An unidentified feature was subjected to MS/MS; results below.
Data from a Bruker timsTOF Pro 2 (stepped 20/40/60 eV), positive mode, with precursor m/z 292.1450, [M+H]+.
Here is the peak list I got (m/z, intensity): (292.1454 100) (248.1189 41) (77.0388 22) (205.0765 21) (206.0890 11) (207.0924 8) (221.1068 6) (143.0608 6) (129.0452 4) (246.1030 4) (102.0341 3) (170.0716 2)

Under [M+H]+, neutral M equals 292.1450 - 1.0073 = 291.1377 Da.
Mass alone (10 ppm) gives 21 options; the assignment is C18H17N3O, error +1.9 ppm, RDBE 12.
So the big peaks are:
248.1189 C16H14N3+, loss of C2H4O
246.1030 C16H12N3+, loss of C2H6O
207.0924 C14H11N2+, loss of C4H7NO
205.0765 C14H9N2+, loss of morpholine (C4H9NO)
129.0452 C8H5N2+, loss of C10H13NO
77.0388 C6H5+, loss of C12H13N3O; phenyl
Interpreted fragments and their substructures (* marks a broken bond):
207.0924 *c1nc(-c2ccccc2)c2ccccc2n1
205.0765 *c1nc(-c2ccccc2)c2ccccc2n1
129.0452 *c1nc(*)c2ccccc2n1
77.0388 *c1ccccc1
Everything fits 2-(morpholin-4-yl)-4-phenylquinazoline, C18H17N3O, SMILES c1ccc(-c2nc(N3CCOCC3)nc3ccccc23)cc1.
